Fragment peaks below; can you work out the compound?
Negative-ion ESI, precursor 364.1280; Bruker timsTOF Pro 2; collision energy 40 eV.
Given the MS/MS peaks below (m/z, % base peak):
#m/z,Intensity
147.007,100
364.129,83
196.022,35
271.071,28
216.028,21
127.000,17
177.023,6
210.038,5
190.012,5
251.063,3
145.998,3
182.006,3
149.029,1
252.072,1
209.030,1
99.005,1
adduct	[M-H]-
formula	C18H18F3N3O2
smiles	O=C(NC1CCN(Cc2ccncc2)CC1)c1cc(F)c(F)c(O)c1F
